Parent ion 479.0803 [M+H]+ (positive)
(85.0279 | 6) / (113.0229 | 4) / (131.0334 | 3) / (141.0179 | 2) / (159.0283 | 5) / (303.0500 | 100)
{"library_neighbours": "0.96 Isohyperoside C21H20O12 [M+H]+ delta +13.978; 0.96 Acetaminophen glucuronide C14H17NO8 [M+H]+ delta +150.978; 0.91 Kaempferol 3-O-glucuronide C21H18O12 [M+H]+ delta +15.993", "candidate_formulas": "C19H16F6N4S2 (+2.0 ppm), C26H17ClF2N2OS (+2.5 ppm), C21H18O13 (-3.6 ppm); 250 CHNOPSFCl formulas within 5 ppm", "formula": "C21H18O13", "np_class": "Shikimates and Phenylpropanoids > Flavonoids > Flavonols", "groups": "carboxylic acid, phenol, alcohol, glycoside, benzene ring", "smiles": "O1C(Oc2c(-c3ccc(O)c(O)c3)oc3cc(O)cc(O)c3c2=O)C(O)C(O)C(O)C1C(=O)O", "name": "quercetin 3-O-glucuronide", "instrument": "Orbitrap ID-X", "collision_energy": "NCE 20%"}
